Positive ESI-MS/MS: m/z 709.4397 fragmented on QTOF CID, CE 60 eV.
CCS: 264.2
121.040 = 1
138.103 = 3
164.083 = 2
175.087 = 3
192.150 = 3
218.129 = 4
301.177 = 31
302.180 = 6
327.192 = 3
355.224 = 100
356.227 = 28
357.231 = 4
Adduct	[2M+H]+
Formula	C19H26N6O
Fragments	355.224 C19H27N6O+, 301.177 C15H21N6O+, 218.129 C12H16N3O+, 192.150 C11H18N3+
Rdbe	10
Groups	amide; pyridine
Name	N-cyclobutyl-4-[8-methyl-3-(propan-2-yl)-5H,6H,7H,8H-[1,2,4]triazolo[4,3-a]pyrazine-7-carbonyl]pyridin-2-amine
Smiles	CC(C)c1nnc2n1CCN(C(=O)c1ccnc(NC3CCC3)c1)C2C
